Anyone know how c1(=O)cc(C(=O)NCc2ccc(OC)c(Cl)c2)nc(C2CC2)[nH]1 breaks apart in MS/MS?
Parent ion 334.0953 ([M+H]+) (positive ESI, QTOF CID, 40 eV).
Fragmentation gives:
strong (>30%): 155.026
medium (5-30%): 77.039 105.034
Ion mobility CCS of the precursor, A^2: 188.2
